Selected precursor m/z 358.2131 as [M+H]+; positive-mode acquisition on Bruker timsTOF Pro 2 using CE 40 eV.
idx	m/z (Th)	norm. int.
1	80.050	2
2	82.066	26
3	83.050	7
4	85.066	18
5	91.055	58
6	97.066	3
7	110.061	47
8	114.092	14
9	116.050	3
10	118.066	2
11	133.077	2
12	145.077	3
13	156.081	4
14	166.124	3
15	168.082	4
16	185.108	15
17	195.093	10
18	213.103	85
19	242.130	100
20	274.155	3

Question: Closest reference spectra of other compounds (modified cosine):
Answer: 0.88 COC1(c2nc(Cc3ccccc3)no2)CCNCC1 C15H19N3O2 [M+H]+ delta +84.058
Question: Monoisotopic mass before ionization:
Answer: 357.2052
Question: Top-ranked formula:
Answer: C20H27N3O3
Question: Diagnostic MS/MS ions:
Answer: 91.055 = benzyl/tropylium
Question: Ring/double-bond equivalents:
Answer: 9
Question: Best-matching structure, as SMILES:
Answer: CCC(C)C(=O)N1CCC(OC)(c2nc(Cc3ccccc3)no2)CC1
Question: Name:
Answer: 1-[4-(3-benzyl-1,2,4-oxadiazol-5-yl)-4-methoxypiperidin-1-yl]-2-methylbutan-1-one
